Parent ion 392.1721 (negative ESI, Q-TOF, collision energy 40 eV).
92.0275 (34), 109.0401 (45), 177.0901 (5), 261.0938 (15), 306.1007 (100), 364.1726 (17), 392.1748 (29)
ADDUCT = [M-H]-
NEUTRAL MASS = 393.1801
CANDIDATE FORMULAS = C21H23N5O3 (-1.8 ppm), C14H29ClN7O2P (-3.8 ppm), C17H31NO7S (-7.0 ppm), C14H31ClF2N3O3P (+8.7 ppm); 82 CHNOPSFCl formulas within 10 ppm
FORMULA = C21H23N5O3
FRAGMENTS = 306.1007 C16H12N5O2-, 109.0401 C5H5N2O-
GROUPS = amide; benzene ring; pyrazole
SMILES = Cc1ccc(-n2nc(C)cc2NC(=O)c2cccc(OCC3CCCO3)c2)nn1
